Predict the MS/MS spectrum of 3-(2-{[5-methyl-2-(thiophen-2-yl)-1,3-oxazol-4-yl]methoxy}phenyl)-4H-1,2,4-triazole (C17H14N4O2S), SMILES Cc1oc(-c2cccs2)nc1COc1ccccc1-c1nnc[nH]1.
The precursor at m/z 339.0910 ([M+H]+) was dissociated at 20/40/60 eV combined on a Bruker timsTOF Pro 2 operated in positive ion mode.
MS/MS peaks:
BEGIN PEAKS
mz=110.0070 | height=43
mz=162.0671 | height=19 | assignment=C8H8N3O+
mz=178.0329 | height=100 | assignment=C9H8NOS+
mz=339.0927 | height=5 | assignment=C17H15N4O2S+
END PEAKS
Ion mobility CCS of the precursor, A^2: 184.3
